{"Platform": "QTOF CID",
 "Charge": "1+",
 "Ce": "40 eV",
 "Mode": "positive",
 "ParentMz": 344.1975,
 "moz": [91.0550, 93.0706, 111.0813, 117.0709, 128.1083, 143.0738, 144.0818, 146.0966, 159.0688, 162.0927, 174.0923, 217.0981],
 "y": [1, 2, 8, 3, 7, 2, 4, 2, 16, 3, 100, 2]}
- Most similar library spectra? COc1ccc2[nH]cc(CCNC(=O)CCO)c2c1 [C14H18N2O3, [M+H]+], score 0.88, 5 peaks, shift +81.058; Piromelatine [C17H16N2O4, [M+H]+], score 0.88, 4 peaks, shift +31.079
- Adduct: [M+H]+
- What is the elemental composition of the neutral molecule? C19H25N3O3
- Peak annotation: 174.0923 C11H12NO+, 159.0688 C10H9NO+, 111.0813 C7H11O+
- Structural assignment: COc1cccc2[nH]cc(CCNC(=O)NC3CC4OCCCC34)c12
